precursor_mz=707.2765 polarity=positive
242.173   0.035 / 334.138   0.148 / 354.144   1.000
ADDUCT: [2M+H]+
FORMULA: C17H18F3N3O2
RDBE: 9
INSTRUMENT: Bruker timsTOF Pro 2
COLLISION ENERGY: 40 eV
CCS: 259.7
